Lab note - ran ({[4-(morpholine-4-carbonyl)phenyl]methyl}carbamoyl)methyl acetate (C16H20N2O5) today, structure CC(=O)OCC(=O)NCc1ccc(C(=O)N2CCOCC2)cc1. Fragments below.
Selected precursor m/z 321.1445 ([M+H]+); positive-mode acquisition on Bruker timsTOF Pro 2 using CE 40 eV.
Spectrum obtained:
* [91.055, 0.263] <C7H7+>
* [104.049, 0.039] <C7H6N+>
* [105.057, 0.028] <C7H7N+>
* [105.070, 0.029]
* [132.045, 0.257] <C8H6NO+>
* [134.059, 0.038] <C8H8NO+>
* [146.060, 0.067] <C9H8NO+>
* [160.074, 0.030]
* [161.060, 0.122] <C10H9O2+>
* [174.055, 0.105] <C10H8NO2+>
* [176.108, 0.177] <C11H14NO+>
* [192.066, 1.000] <C10H10NO3+>
* [204.102, 0.286] <C12H14NO2+>
* [234.077, 0.128] <C12H12NO4+>
CCS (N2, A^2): 170.1
